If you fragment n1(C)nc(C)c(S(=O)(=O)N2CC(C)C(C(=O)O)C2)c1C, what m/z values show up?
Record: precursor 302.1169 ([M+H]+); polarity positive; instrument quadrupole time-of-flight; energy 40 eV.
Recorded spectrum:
-----
68.050 -- 3.4
82.065 -- 11.5
83.050 -- 9.2
84.081 -- 24.7
94.066 -- 4.8
95.061 -- 6.1
109.076 -- 36.5
110.084 -- 100.0
112.076 -- 22.0
125.071 -- 46.1
127.087 -- 5.5
128.071 -- 2.4
130.086 -- 3.1
143.028 -- 2.0
155.028 -- 11.8
173.038 -- 88.7
175.055 -- 2.5
302.118 -- 2.3
-----
Collision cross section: 164.0
